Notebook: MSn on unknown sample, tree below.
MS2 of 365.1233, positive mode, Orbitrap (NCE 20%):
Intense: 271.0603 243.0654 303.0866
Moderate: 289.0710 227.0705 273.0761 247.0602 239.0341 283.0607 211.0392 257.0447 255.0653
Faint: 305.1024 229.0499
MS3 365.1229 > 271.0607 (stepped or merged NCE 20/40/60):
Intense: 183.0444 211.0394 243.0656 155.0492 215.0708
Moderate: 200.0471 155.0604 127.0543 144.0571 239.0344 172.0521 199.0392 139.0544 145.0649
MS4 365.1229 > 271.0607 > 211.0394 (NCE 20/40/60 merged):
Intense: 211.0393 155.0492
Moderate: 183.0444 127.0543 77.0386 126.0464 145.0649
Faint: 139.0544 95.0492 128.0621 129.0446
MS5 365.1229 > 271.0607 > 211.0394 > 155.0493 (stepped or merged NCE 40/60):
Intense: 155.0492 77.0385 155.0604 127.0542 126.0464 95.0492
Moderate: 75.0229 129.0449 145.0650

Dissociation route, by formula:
C18H21O8+ -(C3H10O3)-> C15H11O5+ -(C2H4O2)-> C13H7O3+ -(C2O2)-> C11H7O+
Question: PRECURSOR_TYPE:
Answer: [M+H]+
Question: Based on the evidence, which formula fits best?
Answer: C18H20O8
Question: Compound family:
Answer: Benzenoids > Indanes > Indanones
Question: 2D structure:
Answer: COC(=O)CC1CC2(C(=O)c3c(O)cccc3C2(O)C(=O)OC)C(C)O1
